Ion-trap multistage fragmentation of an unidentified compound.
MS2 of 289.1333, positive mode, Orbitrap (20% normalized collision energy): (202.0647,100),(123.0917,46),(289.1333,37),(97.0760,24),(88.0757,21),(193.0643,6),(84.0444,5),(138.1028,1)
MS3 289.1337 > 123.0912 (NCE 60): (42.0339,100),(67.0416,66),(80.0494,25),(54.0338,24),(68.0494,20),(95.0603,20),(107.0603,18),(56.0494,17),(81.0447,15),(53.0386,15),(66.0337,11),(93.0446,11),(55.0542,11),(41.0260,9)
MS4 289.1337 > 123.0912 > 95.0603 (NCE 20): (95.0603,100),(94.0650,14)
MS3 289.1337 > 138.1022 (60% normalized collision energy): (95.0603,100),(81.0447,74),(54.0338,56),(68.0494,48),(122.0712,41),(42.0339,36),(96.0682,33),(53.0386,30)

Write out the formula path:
C11H21N4O3S+ -(C4H10N2O3S)-> C7H11N2+ -(C2H4)-> C5H7N2+
C11H21N4O3S+ -(C4H9NO3S)-> C7H12N3+
So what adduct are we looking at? [M+H]+. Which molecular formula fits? C11H20N4O3S. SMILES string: Cc1nn(C)cc1C(C)NS(=O)(=O)N1CCOCC1.
